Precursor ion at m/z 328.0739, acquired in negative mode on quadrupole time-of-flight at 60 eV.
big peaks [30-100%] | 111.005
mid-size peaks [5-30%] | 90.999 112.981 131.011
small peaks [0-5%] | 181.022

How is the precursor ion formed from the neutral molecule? [M-H]-. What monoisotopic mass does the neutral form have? 329.0810. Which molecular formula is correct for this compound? C14H14F3N3OS. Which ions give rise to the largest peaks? 131.011 C6H2F3-; 111.005 C6HF2-; 90.999 C6F-. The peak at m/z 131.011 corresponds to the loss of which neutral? C8H11N3OS. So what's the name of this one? N-[(5-tert-butyl-1,3,4-thiadiazol-2-yl)methyl]-2,3,4-trifluorobenzamide. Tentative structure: CC(C)(C)c1nnc(CNC(=O)c2ccc(F)c(F)c2F)s1.
